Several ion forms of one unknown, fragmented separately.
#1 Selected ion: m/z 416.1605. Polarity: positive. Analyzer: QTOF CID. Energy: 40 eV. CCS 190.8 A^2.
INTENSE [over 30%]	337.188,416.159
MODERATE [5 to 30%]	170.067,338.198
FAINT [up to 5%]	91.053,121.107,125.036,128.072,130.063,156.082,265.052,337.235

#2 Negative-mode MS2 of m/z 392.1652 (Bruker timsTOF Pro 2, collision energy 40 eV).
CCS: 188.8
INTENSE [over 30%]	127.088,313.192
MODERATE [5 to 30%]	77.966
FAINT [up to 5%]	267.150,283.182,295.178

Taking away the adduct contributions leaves 393.1713 from 416.1605 as [M+Na]+; 393.1725 from 392.1652 as [M-H]-.
Molecular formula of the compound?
C19H27N3O4S
Label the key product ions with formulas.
from the [M-H]- precursor, 313.192 C19H25N2O2-; 127.088 C6H11N2O-; 77.966 NO2S-
What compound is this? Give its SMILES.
NS(=O)(=O)N1CCC(C(=O)NC2c3ccccc3CC23CCOCC3)CC1
Which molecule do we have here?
N-{1,3-dihydrospiro[indene-2,4'-oxan]-3-yl}-1-sulfamoylpiperidine-4-carboxamide
